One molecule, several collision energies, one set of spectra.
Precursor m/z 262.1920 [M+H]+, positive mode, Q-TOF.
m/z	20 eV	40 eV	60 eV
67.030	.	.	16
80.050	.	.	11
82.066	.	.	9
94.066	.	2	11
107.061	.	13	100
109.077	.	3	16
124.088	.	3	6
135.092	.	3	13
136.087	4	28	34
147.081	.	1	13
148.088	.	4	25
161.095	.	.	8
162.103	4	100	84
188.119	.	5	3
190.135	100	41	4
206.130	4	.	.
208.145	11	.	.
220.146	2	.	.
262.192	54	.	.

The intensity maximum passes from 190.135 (C11H16N3+) at low energy to 107.061 (C6H7N2+) at high energy.
Which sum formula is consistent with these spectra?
C15H23N3O
Structure, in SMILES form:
Cc1cc(C)nc(N2CCCC(OCC3CC3)C2)n1
